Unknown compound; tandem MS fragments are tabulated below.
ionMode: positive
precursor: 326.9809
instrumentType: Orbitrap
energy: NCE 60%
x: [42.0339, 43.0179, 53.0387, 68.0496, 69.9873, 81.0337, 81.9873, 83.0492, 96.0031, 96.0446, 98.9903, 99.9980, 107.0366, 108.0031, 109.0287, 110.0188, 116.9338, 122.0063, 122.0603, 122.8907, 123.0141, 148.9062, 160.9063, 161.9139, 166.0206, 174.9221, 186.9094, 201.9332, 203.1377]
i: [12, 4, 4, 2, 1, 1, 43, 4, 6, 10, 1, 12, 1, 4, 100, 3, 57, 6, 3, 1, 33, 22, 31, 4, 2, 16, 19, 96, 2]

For [M+H]+ the neutral molecule weighs 326.9809 - 1.0073 = 325.9736.
The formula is C12H11BrN2O2S (+3.6 ppm, RDBE 8).
Going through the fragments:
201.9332 C6H5BrNS+, loss of C6H7NO2
160.9063 C4H2BrS+, loss of C8H10N2O2
123.0141 C6H5NS+, loss of C6H7BrNO2
109.0287 C6H5O2+, loss of C6H7BrN2S
81.9873 C4H2S+, loss of C8H10BrN2O2
For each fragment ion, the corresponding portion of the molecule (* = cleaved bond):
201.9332 *N=C(C)c1ccc(Br)s1
160.9063 *c1ccc(Br)s1
123.0141 *N=C(C)c1ccc(*)s1
109.0287 *C(=O)c1ccoc1C
Identified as CC(=NNC(=O)c1ccoc1C)c1ccc(Br)s1 (molecular formula C12H11BrN2O2S).
Stereochemical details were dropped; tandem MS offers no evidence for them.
